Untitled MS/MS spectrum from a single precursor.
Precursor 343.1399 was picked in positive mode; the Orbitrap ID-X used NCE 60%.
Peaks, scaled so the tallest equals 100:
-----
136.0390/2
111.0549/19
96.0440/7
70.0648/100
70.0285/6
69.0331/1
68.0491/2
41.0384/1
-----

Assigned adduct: [M+H]+. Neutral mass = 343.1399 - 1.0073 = 342.1326 Da.
Candidates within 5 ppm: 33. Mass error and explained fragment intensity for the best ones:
C17H18N4O4 -0.5 ppm, 100%
C12H19ClN8O2 +2.0 ppm, 100%
C11H19N8O3P +2.5 ppm, 100%
C10H18N10O2S -2.5 ppm, 100%
C14H19FN4O5 -3.9 ppm, 100%
Candidate C17H18N4O4 preferred (-0.5 ppm, RDBE 11); candidates such as C12H19ClN8O2 achieve the same coverage only with more heteroatom kinds.
Which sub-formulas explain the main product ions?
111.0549 C5H7N2O+, loss of C12H12N2O3
96.0440 C5H6NO+, loss of C12H13N3O3
70.0648 C4H8N+, loss of C13H11N3O4; pyrrolinium (proline/pyrrolidine immonium)
70.0285 C3H4NO+, loss of C14H15N3O3
Substructure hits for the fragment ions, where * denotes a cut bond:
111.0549 *Oc1ccnc(C)n1
96.0440 *C(=O)N1CCC(*)C1
70.0648 *C1CCN(*)C1
The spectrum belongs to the C17H18N4O4 compound Cc1nccc(OC2CCN(C(=O)Nc3ccc4c(c3)OCO4)C2)n1.
